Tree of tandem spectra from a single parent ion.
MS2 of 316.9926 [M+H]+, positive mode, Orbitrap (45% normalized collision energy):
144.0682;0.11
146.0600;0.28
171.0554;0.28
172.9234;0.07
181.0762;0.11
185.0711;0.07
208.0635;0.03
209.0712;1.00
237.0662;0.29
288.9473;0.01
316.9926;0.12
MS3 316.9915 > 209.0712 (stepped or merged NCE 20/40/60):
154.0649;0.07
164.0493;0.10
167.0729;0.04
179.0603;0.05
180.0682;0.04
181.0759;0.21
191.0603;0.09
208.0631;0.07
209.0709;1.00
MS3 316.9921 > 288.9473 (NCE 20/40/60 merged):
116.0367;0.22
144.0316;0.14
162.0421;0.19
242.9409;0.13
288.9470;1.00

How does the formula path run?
C14H10BrN2O2+ -(CHBrO)-> C13H9N2O+
Formula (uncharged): C14H9BrN2O2. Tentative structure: O=C(Nc1cccc2ncccc12)c1ccc(Br)o1.
